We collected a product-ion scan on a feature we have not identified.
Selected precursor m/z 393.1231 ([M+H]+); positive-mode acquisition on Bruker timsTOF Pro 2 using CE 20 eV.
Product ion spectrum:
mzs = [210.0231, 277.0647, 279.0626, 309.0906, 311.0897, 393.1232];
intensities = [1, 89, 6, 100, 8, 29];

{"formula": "C17H20N4O5S", "groups": "lactam, methoxy, sulfonamide, benzene ring, pyrrolidine", "smiles": "COC1CC(c2nc(C)no2)N(S(=O)(=O)c2ccc3c(c2)C(=O)NCC3)C1"}
